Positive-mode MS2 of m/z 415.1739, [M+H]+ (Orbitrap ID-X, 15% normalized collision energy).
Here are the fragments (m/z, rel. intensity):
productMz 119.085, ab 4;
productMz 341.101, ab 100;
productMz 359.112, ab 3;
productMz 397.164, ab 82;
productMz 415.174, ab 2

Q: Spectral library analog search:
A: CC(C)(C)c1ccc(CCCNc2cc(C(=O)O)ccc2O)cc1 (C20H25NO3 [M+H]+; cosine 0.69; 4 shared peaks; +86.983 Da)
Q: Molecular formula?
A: C23H26O7
Q: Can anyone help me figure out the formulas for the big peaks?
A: 397.164 C23H25O6+, 341.101 C19H17O6+
Q: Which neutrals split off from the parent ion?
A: H2O (water) to 397.164
Q: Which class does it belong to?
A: Organoheterocyclic compounds / Benzopyrans
Q: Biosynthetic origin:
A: Shikimates and Phenylpropanoids / Xanthones / Plant xanthones
Q: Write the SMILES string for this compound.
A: CC(C)=CCc1c(O)cc2oc3cc(O)c(O)c(CCC(C)(C)O)c3c(=O)c2c1O
Q: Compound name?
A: Garcinone C
Q: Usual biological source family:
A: Clusiaceae
